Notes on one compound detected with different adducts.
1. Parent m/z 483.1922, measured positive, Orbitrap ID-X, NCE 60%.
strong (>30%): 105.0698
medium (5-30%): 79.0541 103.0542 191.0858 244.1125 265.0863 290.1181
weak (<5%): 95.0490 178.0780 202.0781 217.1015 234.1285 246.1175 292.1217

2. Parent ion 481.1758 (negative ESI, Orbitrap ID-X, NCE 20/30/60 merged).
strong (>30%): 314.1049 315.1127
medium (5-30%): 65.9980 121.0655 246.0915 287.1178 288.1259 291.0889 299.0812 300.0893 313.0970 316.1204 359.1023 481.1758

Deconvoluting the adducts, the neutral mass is 482.1849 from 483.1922 as [M+H]+; 482.1831 from 481.1758 as [M-H]-.
1. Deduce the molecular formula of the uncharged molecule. C29H26N2O5
2. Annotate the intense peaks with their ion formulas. from the [M+H]+ precursor, 290.1181 C19H16NO2+; 191.0858 C15H11+; 105.0698 C8H9+; 103.0542 C8H7+; 79.0541 C6H7+
3. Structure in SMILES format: Cc1noc(-c2ccc(-c3ccc(C4(C(=O)O)CC4)cc3)cc2)c1NC(=O)OC(C)c1ccccc1
